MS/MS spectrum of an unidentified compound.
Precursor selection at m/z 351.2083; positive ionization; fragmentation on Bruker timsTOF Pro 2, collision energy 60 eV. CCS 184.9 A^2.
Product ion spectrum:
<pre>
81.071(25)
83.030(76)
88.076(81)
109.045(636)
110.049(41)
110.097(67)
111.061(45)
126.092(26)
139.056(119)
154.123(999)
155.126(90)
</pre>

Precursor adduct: [M+H]+. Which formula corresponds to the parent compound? C19H27FN2O3. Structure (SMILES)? C(NC(=O)CC1(N2CCOCC2)CCCC1)c1cc(F)ccc1OC.
